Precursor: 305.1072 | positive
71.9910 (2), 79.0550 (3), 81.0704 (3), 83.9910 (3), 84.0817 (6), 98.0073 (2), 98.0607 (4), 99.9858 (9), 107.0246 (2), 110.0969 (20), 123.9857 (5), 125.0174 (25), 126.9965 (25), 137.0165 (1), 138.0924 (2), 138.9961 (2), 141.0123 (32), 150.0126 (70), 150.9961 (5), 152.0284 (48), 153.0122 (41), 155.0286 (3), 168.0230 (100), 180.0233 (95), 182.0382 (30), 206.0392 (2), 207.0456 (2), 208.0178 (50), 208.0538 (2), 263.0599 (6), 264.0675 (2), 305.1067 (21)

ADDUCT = [M+H]+
FORMULA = C14H16N4O2S
RDBE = 9
SMILES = C(C(=O)N(CC=C)CC=C)n1cnc2snc(C)c2c1=O
NAME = 2-{3-methyl-4-oxo-4H,5H-[1,2]thiazolo[5,4-d]pyrimidin-5-yl}-N,N-bis(prop-2-en-1-yl)acetamide
INSTRUMENT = Bruker timsTOF Pro 2
COLLISION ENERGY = 40 eV
CCS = 172.0
